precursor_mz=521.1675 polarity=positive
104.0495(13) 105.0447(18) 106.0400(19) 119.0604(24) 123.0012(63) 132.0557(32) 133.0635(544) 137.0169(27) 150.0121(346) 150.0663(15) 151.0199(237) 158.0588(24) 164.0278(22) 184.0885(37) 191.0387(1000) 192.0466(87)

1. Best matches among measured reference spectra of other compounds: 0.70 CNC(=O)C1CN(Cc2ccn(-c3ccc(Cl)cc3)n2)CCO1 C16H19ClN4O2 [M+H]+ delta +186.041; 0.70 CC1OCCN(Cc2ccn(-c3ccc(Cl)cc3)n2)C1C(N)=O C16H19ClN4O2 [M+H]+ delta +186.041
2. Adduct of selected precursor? [M+H]+
3. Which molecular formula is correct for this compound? C27H28N4O3S2
4. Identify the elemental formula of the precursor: C27H29N4O3S2+
5. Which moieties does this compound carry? sulfone; thioether; benzene ring; pyridine
6. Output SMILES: S(C)(=O)(=O)c1ccc(-c2ccc(OCc3nnc(SC4CCCC4)n3-c3cccnc3)cc2C)cc1
7. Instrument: Orbitrap ID-X
8. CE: 60% (normalized)
